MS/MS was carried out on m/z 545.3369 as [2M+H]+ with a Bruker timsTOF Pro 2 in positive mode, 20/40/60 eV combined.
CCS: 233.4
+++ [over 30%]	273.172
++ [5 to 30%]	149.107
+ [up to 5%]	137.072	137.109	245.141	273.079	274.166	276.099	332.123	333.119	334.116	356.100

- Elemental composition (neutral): C15H20N4O
- Top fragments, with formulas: 273.172 C15H21N4O+, 245.141 C13H17N4O+, 149.107 C9H13N2+
- SMILES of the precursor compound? Cc1cc(C2CCCN(C(=O)C3(C#N)CCC3)C2)n[nH]1
